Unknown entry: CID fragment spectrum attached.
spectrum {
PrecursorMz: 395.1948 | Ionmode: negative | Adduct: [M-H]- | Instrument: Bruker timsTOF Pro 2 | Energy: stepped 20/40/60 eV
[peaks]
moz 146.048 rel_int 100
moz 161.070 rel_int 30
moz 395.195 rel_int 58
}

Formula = C19H24N8O2
Smiles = CCNc1cnc(-c2noc(C3CCc4nnn(C5CCOCC5)c4C3)n2)cn1
